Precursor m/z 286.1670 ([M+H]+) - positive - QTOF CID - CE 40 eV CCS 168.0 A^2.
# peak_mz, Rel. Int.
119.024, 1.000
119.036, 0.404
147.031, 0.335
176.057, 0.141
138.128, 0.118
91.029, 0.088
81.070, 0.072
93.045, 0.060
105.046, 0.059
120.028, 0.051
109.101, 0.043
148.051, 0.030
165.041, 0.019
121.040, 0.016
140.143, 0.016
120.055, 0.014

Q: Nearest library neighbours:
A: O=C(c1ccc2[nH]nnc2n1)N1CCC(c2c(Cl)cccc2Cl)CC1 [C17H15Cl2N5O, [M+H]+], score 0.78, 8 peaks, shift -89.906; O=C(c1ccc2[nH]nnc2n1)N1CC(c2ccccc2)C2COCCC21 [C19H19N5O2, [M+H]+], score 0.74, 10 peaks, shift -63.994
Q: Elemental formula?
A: C15H19N5O
Q: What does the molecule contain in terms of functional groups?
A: amide, pyridine, pyrrolidine
Q: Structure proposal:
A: CC1(C)CN(C(=O)c2ccc3[nH]nnc3n2)C2CCCC21
